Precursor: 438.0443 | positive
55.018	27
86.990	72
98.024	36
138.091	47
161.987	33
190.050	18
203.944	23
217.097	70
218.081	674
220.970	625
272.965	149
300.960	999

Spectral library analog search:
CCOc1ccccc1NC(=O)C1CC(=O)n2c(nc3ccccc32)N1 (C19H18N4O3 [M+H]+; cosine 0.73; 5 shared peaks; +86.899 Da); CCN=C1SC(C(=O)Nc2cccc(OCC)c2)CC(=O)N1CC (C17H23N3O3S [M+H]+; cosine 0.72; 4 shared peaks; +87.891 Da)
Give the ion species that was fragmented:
[M+H]+
Identify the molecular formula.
C19H17Cl2N3O3S
Formula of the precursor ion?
C19H18Cl2N3O3S+
Fragment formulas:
300.960 C11H7Cl2N2O2S+; 220.970 C7H7Cl2N2S+; 218.081 C12H12NO3+
How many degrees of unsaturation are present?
12
Which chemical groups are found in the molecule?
amide, aniline nitrogen, thioether, benzene ring, aryl chloride
Annotated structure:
CCOc1ccc(NC(=O)C2CC(=O)N=C(Nc3ccc(Cl)c(Cl)c3)S2)cc1
MS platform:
Orbitrap ID-X
Collision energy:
NCE 30
